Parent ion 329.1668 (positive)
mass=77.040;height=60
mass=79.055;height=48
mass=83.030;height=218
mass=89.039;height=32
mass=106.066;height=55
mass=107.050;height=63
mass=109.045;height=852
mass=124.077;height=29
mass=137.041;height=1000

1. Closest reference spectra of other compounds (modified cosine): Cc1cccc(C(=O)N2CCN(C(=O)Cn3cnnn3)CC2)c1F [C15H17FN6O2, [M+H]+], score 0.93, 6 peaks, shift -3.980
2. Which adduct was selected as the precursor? [M+H]+
3. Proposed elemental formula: C19H21FN2O2
4. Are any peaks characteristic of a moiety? 109.045 = fluorobenzyl
5. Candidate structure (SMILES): CCCC(=O)Nc1cccc(NC(=O)c2cccc(C)c2F)c1C
6. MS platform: Bruker timsTOF Pro 2
7. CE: 60 eV
8. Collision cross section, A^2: 183.8
